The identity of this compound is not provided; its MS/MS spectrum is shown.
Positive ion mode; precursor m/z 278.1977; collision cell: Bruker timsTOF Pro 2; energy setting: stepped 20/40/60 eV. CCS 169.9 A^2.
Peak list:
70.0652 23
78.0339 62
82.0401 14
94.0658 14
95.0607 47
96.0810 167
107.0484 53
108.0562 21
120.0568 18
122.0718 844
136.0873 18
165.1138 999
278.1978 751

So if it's [M+H]+, the molecule itself is 278.1977 - 1.0073 = 277.1904 Da.
Mass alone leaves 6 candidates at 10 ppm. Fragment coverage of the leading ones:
C14H23N5O +0.6 ppm, 100%
C11H24FN5O2 -3.5 ppm, 11%
C12H28N3O2P -5.4 ppm, 53%
C13H27NO5 +5.4 ppm, 45%
C13H28ClN3O -6.0 ppm, 46%
Of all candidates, C14H23N5O explains the product ions best (+0.6 ppm, RDBE 6).
Product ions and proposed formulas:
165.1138 C8H13N4+, loss of C6H11NO
122.0718 C6H8N3+, loss of C8H16N2O
107.0484 C7H7O+, loss of C7H17N5
96.0810 C6H10N+, loss of C8H14N4O
78.0339 C5H4N+, loss of C9H20N4O
Q: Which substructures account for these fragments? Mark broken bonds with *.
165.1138 *CN1CCC(c2ncn[nH]2)CC1
96.0810 *CN1CCC(*)CC1
The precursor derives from 1-(piperidin-1-yl)-2-[4-(4H-1,2,4-triazol-3-yl)piperidin-1-yl]ethan-1-one (C14H23N5O), SMILES O=C(CN1CCC(c2ncn[nH]2)CC1)N1CCCCC1.
